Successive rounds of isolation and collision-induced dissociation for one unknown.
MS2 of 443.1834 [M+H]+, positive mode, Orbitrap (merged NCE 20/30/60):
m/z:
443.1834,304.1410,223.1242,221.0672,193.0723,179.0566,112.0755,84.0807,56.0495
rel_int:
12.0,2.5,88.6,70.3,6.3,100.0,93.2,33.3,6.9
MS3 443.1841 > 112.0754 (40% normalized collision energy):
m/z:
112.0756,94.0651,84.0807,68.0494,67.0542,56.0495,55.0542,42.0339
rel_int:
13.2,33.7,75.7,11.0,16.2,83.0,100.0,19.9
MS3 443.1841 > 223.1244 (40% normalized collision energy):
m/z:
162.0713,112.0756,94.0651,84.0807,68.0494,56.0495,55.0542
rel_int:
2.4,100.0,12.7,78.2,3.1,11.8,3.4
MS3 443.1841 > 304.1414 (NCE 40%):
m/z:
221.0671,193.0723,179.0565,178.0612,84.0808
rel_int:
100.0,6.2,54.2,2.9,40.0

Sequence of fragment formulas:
C21H24FN6O4+ -(C15H14FN5O3)-> C6H10NO+
C21H24FN6O4+ -(C9H8N4O3)-> C12H16FN2O+
{"formula": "C21H23FN6O4", "smiles": "Cn1c(=O)[nH]c(=O)c2[nH]c(CCC(=O)N3CCC(C(=O)Nc4cccc(F)c4)CC3)nc21"}
